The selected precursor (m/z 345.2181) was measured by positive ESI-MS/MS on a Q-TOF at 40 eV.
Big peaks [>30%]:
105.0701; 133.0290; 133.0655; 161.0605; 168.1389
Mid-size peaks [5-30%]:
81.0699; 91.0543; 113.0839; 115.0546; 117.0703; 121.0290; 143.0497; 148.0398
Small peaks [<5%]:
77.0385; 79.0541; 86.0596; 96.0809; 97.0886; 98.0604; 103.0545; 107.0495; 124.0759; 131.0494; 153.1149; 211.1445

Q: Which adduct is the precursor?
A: [M+H]+
Q: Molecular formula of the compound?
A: C20H28N2O3
Q: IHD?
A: 8
Q: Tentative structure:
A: C=CCOc1ccccc1C(=O)NC1CC(N2CCOCC2)C1(C)C
